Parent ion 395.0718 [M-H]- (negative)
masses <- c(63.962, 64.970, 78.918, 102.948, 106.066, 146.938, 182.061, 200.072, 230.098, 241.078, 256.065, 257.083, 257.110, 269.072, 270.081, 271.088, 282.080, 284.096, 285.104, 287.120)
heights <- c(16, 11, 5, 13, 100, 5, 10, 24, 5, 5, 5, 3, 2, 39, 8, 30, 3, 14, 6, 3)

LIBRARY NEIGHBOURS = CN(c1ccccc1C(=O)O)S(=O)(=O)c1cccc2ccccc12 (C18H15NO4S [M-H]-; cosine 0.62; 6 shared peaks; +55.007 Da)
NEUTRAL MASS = 396.0780
FORMULA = C20H16N2O5S
FRAGMENTS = 106.066 C7H8N-; 64.970 HO2S-; 63.962 O2S-
SMILES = CN1C(=O)c2cccc3c(S(=O)(=O)N(C)c4ccccc4C(=O)O)ccc1c23
INSTRUMENT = Orbitrap ID-X
COLLISION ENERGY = NCE 60
